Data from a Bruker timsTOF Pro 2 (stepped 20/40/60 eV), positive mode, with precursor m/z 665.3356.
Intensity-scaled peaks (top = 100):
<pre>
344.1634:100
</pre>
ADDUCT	[2M+Na]+
FORMULA	C21H23NO2
